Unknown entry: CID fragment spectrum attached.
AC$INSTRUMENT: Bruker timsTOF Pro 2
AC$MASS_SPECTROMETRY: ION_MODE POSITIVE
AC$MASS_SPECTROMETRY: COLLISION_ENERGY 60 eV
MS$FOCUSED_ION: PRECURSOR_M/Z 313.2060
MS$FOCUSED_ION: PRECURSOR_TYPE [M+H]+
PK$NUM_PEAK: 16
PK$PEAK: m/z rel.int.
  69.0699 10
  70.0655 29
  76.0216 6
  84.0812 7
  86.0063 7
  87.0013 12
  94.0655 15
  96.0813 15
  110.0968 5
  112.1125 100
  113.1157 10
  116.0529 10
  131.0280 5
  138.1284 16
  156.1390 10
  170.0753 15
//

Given [M+H]+, one obtains M = 313.2060 - 1.0073 = 312.1987 Da.
Mass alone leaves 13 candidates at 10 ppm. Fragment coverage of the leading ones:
C15H28N4OS +1.1 ppm, 96%
C17H29ClN2O +6.0 ppm, 76%
C16H29N2O2P +6.6 ppm, 76%
C15H25FN4O2 +8.2 ppm, 76%
C17H26F2N2O -8.3 ppm, 76%
Discriminating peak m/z 170.0753: C15H28N4OS explains as C7H12N3S+; C17H29ClN2O has no candidate.
Scoring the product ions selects C15H28N4OS (mass error +1.1 ppm, RDBE 4).
What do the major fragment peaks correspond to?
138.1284 C9H16N+, loss of C6H13N3OS
112.1125 C7H14N+, loss of C8H15N3OS
96.0813 C6H10N+, loss of C9H19N3OS
94.0655 C6H8N+, loss of C9H21N3OS
70.0655 C4H8N+, loss of C11H21N3OS
Verdict: C1CC(C)CCN1CC(O)CNc1nc(C(C)(C)C)ns1 (formula C15H28N4OS).
